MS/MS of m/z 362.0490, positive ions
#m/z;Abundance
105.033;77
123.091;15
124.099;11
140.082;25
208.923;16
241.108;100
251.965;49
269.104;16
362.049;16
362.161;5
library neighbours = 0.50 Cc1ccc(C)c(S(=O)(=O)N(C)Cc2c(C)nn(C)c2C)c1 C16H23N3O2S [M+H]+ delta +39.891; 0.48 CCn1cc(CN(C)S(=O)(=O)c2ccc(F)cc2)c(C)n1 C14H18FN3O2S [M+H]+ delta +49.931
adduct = [M+H]+
neutral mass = 361.0419
candidate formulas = C14H17Cl2N3O2S (-0.4 ppm), C11H15Cl2F2N3O4 (+2.6 ppm), C10H15ClF2N3O5P (+3.1 ppm), C12H15F4NO3S2 (-3.4 ppm); 71 CHNOPSFCl formulas within 5 ppm
formula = C14H17Cl2N3O2S
fragments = 251.965 C8H8Cl2NO2S+, 208.923 C6H3Cl2O2S+, 124.099 C7H12N2+, 123.091 C7H11N2+
instrument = Orbitrap ID-X
collision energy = 30% (normalized)
